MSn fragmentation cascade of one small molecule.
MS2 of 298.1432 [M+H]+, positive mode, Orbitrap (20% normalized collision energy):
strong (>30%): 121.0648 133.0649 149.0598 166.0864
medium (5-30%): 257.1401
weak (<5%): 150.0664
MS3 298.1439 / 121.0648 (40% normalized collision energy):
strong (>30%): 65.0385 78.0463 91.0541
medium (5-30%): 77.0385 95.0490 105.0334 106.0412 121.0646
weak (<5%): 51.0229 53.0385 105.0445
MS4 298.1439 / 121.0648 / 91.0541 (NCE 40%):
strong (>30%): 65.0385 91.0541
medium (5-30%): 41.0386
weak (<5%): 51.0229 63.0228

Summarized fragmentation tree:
C18H20NO3+, minus C10H11NO2 gives C8H9O+, minus CH2O gives C7H7+
- Give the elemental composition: C18H19NO3
- SMILES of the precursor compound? COc1cccc(CC(=O)NC2c3ccccc3CC2O)c1
